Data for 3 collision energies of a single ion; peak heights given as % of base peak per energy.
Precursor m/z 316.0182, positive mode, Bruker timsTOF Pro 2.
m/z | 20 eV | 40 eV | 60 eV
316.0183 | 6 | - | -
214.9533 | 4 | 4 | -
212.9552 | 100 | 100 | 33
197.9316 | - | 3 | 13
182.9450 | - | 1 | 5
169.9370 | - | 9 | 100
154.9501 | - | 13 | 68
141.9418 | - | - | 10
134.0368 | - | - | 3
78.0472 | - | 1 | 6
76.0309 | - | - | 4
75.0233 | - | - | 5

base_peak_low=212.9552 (C8H6BrO2+); base_peak_high=169.9370 (C6H3BrO+)
ADDUCT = [M+H]+
FRAGMENTS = 212.9552 C8H6BrO2+; 197.9316 C7H3BrO2+; 169.9370 C6H3BrO+; 154.9501 C6H4Br+; 141.9418 C5H3Br+
FORMULA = C12H14BrNO4
SMILES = COc1cc(Br)ccc1C(=O)NCCCC(=O)O
NAME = 4-[(4-bromo-2-methoxyphenyl)formamido]butanoic acid
